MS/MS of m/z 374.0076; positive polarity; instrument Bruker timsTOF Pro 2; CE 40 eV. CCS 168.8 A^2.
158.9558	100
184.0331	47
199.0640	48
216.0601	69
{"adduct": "[M+H]+", "formula": "C14H14BrClFN3O", "smiles": "Clc1cc(C2CN(Cc3[nH]ncc3Br)CCO2)ccc1F"}
